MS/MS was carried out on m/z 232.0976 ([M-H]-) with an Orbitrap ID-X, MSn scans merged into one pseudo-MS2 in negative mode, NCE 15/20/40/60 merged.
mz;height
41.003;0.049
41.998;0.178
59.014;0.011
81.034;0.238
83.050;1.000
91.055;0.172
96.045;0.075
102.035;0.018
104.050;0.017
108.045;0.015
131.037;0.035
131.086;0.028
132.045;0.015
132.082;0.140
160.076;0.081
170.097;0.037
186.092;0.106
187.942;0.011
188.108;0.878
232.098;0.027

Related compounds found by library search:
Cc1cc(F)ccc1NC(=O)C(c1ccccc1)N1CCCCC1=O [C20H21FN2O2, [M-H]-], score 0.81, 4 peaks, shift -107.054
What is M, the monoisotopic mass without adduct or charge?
233.1052
Q: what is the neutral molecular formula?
C13H15NO3
Ion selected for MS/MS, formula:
C13H14NO3-
Give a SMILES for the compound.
c1cccc(C(C(=O)O)N2CCCCC2=O)c1
